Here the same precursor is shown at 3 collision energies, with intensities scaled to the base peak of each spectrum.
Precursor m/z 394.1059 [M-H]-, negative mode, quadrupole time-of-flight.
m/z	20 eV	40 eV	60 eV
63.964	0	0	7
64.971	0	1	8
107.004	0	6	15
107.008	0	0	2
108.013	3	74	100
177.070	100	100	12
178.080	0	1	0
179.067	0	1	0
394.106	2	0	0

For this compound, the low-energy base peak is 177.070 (C6H13N2O2S-) and the high-energy base peak is 108.013 (C2H6NO2S-).
fragments: 177.070 C6H13N2O2S-, 108.013 C2H6NO2S-
formula: C15H20F3N3O4S
smiles: CCNS(=O)(=O)C1CCN(C(=O)NCc2ccc(OC(F)F)c(F)c2)C1
